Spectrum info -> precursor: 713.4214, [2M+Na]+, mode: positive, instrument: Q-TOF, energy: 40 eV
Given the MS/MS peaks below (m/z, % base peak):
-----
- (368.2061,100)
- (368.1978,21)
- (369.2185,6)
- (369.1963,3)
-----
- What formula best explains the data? C18H27N5O2
